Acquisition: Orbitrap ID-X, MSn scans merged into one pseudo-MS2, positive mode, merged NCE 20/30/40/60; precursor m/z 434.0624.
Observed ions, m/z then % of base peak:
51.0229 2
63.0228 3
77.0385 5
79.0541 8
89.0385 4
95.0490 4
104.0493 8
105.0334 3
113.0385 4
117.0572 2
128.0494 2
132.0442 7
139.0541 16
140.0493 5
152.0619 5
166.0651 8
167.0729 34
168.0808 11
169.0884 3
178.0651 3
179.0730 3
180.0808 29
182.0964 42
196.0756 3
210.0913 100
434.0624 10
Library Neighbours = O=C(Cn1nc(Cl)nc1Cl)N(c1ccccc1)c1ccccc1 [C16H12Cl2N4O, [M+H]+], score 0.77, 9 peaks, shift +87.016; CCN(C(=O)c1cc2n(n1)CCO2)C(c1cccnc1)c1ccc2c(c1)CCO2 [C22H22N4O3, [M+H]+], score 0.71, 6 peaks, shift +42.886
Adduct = [M+H]+
Formula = C21H16BrN5O
Diagnostic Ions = 77.0385 = phenyl
Groups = amide; benzene ring; aryl bromide
Smiles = O=C(Cn1nnnc1-c1ccc(Br)cc1)N(c1ccccc1)c1ccccc1
